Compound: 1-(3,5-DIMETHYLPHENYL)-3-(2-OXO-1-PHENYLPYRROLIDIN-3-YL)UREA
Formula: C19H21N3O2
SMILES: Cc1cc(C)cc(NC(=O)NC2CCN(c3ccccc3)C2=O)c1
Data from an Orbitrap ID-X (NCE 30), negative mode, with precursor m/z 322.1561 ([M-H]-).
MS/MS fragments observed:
41.998 18 | 120.081 100 | 145.076 25 | 173.108 7 | 201.066 73 | 322.155 24
